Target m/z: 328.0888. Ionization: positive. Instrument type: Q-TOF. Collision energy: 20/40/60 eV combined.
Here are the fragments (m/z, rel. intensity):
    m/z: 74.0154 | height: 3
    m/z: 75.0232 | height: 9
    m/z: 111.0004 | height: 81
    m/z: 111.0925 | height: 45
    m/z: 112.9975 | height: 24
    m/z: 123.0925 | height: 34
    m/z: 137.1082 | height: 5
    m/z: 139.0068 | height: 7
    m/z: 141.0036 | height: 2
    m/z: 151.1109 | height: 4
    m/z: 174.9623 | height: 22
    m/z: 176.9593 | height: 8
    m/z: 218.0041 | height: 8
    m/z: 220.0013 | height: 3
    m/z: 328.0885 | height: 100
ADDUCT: [M+H]+
FORMULA: C14H18ClN3O2S
GROUPS: sulfonamide; benzene ring; pyrazole; aryl chloride
SMILES: Cc1nn(CCNS(=O)(=O)c2ccc(Cl)cc2)c(C)c1C
